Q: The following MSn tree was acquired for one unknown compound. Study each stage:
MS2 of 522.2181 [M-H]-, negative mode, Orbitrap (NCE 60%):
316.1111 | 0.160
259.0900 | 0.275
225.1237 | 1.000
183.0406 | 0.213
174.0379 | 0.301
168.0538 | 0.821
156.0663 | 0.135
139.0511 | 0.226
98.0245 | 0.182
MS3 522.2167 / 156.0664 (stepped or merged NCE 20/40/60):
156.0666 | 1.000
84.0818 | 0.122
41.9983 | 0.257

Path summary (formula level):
C27H32N5O4S-, minus C20H22N4OS gives C7H10NO3-
1. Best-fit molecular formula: C27H33N5O4S
2. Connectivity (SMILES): C1(C#N)(C(=O)NC(C(=O)N2CC(O)CC2C(=O)NCc2ccc(-c3scnc3C)cc2)C(C)(C)C)CC1
